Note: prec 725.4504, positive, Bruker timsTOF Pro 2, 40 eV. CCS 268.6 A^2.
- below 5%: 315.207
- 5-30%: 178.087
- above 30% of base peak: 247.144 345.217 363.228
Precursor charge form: [2M+H]+. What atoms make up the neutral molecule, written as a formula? C20H30N2O4. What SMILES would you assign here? CC(C)Cc1cc(C(=O)N2CCCC2C2COCCC2(C)O)cc(O)n1.
